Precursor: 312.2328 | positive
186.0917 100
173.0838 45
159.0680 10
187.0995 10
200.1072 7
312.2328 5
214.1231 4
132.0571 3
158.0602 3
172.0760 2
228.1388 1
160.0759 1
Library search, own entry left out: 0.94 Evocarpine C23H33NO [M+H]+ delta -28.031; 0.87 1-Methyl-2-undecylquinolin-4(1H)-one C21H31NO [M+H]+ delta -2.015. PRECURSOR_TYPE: [M+H]+. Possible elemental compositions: C13H31ClFN5 (+1.0 ppm), C21H29NO (+2.0 ppm), C11H30FN7S (-3.9 ppm); 5 CHNOPSFCl formulas within 5 ppm. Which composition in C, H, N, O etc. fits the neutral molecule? C21H29NO. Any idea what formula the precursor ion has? C21H30NO+. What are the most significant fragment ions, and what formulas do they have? 214.1231 C14H16NO+; 200.1072 C13H14NO+; 187.0995 C12H13NO+; 186.0917 C12H12NO+; 173.0838 C11H11NO+; 159.0680 C10H9NO+. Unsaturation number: 8. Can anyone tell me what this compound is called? (Z)-1-Methyl-2-(undec-6-enyl)quinolin-4(1H)-one. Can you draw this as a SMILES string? CCCCC=CCCCCCc1cc(=O)c2ccccc2n1C. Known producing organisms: Tetradium ruticarpum. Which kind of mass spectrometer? Orbitrap ID-X. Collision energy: NCE 60%.
